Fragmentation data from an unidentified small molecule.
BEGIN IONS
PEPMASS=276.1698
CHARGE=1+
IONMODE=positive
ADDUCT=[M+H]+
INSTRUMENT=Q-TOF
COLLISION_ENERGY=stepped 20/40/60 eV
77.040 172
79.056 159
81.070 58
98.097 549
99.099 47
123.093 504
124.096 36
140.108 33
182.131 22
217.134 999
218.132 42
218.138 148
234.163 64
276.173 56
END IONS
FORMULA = C15H21N3O2
GROUPS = amide
SMILES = CC(=O)NC1(c2noc(C3CC=CC3)n2)CCCCC1
